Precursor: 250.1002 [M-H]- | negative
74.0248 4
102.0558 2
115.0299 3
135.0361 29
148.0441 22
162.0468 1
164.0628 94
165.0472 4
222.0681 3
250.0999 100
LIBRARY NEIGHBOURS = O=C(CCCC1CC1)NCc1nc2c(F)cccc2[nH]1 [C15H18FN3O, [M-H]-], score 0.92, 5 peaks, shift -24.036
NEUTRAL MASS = 251.1070
FORMULA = C12H14FN3O2
NAME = 2-ethoxy-N-[(5-fluoro-1H-1,3-benzodiazol-2-yl)methyl]acetamide
SMILES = CCOCC(=O)NCc1nc2cc(F)ccc2[nH]1
INSTRUMENT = Bruker timsTOF Pro 2
COLLISION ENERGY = stepped 20/40/60 eV
CCS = 167.0
